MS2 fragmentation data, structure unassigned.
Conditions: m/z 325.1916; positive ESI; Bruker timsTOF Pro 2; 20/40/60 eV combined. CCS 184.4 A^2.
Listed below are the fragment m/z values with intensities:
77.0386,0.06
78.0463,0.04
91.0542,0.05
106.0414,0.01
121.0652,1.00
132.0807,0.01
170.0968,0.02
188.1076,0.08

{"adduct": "[M+H]+", "neutral_mass": "324.1838", "precursor_ion": "C20H25N2O2+", "fragments": "188.1076 C12H14NO+; 121.0652 C8H9O+; 91.0542 C7H7+; 78.0463 C6H6+; 77.0386 C6H5+", "formula": "C20H24N2O2", "rdbe": "10", "smiles": "COc1ccc(CNC(C)c2cccc(N3CCCC3=O)c2)cc1"}
